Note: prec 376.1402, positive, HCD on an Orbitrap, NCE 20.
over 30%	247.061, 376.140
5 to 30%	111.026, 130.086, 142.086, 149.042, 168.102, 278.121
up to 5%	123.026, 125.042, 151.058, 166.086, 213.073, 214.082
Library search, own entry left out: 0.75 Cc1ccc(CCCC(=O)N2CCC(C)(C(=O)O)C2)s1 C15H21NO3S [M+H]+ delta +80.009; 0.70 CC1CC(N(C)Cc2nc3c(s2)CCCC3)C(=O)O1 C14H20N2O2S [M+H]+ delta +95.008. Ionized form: [M+H]+. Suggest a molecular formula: C20H25NO2S2. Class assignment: Organoheterocyclic compounds > Piperidines > Piperidinecarboxylic acids and derivatives. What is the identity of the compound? tiagabine. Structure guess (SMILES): Cc1ccsc1C(=CCCN1CCCC(C(=O)O)C1)c1sccc1C.
